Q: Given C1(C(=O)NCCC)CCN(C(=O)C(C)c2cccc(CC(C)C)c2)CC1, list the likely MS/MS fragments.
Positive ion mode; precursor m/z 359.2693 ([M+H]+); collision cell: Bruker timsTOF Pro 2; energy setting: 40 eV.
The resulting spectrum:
# ≤ 5 %
91.0552 [C7H7+]
# 5–30 %
84.0820 [C5H10N+] 105.0708 [C8H9+] 119.0865 [C9H11+] 171.1499 [C9H19N2O+]
# > 30 %
112.0767 [C6H10NO+] 161.1331 [C12H17+]
CCS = 197.2
